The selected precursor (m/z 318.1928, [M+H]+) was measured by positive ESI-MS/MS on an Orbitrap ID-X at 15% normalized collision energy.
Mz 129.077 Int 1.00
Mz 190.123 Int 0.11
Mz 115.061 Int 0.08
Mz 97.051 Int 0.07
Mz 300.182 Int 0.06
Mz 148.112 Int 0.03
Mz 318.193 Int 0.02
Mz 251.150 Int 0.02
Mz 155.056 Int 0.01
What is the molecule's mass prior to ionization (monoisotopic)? 317.1852. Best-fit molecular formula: C16H23N5O2. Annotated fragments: 190.123 C12H16NO+; 129.077 C4H9N4O+; 115.061 C3H7N4O+. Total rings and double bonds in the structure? 8. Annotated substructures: amide, methoxy. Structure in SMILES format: COCc1nc(NC(=O)CC2(n3cccc3)CCCCC2)n[nH]1.
